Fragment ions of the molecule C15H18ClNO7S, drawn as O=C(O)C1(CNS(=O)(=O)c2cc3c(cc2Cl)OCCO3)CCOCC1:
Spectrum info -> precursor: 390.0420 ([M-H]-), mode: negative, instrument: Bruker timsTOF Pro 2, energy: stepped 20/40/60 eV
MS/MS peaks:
247.9793 100 C8H7ClNO4S-
390.0425 37 C15H17ClNO7S-
155.9859 13
183.9712 11 C6H2NO4S-
77.9663 6 NO2S-
